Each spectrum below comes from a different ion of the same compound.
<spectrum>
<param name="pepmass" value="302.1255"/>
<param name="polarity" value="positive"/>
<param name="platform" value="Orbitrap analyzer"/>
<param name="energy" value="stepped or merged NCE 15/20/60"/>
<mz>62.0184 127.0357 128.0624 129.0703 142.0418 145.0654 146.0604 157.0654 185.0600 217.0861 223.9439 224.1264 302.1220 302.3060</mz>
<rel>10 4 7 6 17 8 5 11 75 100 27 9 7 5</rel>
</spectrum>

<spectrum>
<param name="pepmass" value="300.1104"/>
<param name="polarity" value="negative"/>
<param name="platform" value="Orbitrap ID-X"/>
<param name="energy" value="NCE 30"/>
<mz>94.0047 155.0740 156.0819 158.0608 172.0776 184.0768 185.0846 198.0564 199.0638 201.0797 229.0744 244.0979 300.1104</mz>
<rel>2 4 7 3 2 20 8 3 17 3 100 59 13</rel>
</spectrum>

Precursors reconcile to 301.1182 from 302.1255 as [M+H]+, 301.1177 from 300.1104 as [M-H]-.
{"formula": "C14H15N5O3", "fragments": "from the [M+H]+ precursor, 217.0861 C13H13O3+, 185.0600 C12H9O2+, 157.0654 C11H9O+, 129.0703 C10H9+, 128.0624 C10H8+", "smiles": "COC(=O)C1=C(C)Nc2nnnn2C1c1cccc(OC)c1", "name": "methyl 7-(3-methoxyphenyl)-5-methyl-4,7-dihydrotetrazolo[1,5-a]pyrimidine-6-carboxylate"}
